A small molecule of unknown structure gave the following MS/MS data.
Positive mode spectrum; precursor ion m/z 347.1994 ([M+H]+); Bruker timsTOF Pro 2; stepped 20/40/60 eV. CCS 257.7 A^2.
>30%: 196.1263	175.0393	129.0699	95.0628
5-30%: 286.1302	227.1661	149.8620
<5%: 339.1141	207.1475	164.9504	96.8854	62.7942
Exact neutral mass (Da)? 346.1917
Calculated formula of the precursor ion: C17H24FN6O+
What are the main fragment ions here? 227.1661 C11H20FN4+, 196.1263 C10H15FN3+
Which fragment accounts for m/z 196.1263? C10H15FN3+
Precursor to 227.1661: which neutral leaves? C6H4N2O
Empirical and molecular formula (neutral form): C17H23FN6O
Degrees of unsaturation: 9
Which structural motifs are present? tertiary amine, urea, pyridine, pyrrolidine, pyrazole
Please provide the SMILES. CN(CC1CC(F)CN1Cc1ccnn1C)C(=O)Nc1cccnc1
